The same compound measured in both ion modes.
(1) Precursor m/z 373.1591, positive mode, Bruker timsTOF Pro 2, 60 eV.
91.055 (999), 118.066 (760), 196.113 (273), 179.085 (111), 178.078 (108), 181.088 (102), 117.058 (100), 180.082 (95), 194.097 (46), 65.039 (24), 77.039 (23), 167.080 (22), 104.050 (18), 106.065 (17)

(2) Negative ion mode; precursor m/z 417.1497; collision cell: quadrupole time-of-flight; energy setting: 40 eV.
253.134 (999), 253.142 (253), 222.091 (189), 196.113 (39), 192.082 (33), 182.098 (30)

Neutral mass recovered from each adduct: 372.1518 from 373.1591 as [M+H]+; 372.1515 from 417.1497 as [M+HCOO]-.
FORMULA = C20H24N2O3S
FRAGMENTS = from the [M+HCOO]- precursor, 253.134 C16H17N2O-, 222.091 C15H12NO-, 196.113 C14H14N-
SMILES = CN(C(=O)CNc1ccccc1Cc1ccccc1)C1CCS(=O)(=O)C1
